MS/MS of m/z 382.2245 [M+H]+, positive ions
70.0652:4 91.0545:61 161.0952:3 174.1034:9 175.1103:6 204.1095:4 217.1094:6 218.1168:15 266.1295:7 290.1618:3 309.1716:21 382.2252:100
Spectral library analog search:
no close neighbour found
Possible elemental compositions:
C21H27N5O2 (+2.0 ppm), C13H28F5N5O2 (+2.4 ppm), C17H32FNO7 (+2.5 ppm), C15H29F2N5O4 (-4.0 ppm), C13H28FN7O5 (+9.5 ppm); 36 CHNOPSFCl formulas within 10 ppm
What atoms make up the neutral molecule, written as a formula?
C21H27N5O2
Functional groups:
amide; tertiary amine; benzene ring; pyridine; piperazine
Write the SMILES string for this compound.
CN(C)C(=O)CN1CCN(c2ccnc(C(=O)NCc3ccccc3)c2)CC1
What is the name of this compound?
N-benzyl-4-{4-[(dimethylcarbamoyl)methyl]piperazin-1-yl}pyridine-2-carboxamide
Instrument:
Bruker timsTOF Pro 2
Collision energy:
20/40/60 eV combined
CCS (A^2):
203.4
